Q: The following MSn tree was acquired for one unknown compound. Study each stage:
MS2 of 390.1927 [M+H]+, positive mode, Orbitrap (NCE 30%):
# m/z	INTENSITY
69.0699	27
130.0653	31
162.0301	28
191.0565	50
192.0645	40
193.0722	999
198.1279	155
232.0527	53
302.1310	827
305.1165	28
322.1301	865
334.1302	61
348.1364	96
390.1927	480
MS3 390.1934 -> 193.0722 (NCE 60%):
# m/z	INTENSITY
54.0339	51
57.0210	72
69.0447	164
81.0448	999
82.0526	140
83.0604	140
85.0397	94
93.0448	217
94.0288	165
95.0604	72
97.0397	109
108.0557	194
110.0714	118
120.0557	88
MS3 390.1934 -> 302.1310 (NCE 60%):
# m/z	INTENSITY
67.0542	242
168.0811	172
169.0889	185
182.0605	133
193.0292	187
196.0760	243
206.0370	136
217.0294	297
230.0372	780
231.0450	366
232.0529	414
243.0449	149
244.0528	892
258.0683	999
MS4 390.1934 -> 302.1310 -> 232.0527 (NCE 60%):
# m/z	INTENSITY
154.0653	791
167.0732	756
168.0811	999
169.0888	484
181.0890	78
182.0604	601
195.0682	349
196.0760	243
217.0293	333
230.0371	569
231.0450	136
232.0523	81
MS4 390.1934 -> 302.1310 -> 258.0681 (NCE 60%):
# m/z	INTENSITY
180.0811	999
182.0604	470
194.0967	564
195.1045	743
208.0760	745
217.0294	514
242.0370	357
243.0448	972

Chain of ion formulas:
C22H24N5O2+ -(C14H15N)-> C8H9N4O2+
C22H24N5O2+ -(C3H8N2O)-> C19H16N3O+ -(C3H8)-> C16H8N3O+
1. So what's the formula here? C22H23N5O2
2. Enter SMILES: C=CC(C)(C)C12CC3C(=O)NC(=Cc4cnc[nH]4)C(=O)N3C1Nc1ccccc12
3. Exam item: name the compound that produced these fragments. Roquefortine C
